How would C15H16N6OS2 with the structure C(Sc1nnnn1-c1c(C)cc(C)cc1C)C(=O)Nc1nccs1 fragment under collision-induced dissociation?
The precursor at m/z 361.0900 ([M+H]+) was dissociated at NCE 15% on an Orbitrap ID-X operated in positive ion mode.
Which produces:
361.0893|6 C15H17N6OS2+
233.0742|7
172.9837|100 C5H5N2OS2+
144.9888|30 C4H5N2S2+
101.0167|2 C3H5N2S+
